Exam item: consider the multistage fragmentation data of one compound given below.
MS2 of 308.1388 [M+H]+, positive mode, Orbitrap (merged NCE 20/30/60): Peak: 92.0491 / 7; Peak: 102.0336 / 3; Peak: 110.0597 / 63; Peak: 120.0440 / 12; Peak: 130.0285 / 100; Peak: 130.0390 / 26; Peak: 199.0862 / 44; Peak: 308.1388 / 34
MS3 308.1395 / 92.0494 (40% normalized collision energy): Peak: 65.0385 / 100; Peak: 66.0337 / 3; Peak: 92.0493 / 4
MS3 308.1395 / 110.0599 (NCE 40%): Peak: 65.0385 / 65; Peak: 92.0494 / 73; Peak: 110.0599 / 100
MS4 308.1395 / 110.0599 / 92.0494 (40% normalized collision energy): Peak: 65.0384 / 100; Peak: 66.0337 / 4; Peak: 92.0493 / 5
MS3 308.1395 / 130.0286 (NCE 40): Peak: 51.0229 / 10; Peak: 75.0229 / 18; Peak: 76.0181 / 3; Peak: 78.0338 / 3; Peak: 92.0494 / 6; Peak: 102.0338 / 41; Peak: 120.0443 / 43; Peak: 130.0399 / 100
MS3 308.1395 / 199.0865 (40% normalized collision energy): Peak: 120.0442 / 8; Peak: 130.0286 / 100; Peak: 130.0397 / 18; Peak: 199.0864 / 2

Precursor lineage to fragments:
C18H18N3O2+, minus C12H12N2O2 gives C6H6N+
C18H18N3O2+, minus C12H10N2O gives C6H8NO+, minus H2O gives C6H6N+
C18H18N3O2+, minus C10H14N2O gives C8H4NO+
C18H18N3O2+, minus C6H7NO gives C12H11N2O+
Proposed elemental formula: C18H17N3O2
Predicted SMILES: Cc1cccc(OC2CCN(C(=O)c3ccc(C#N)cc3)C2)n1
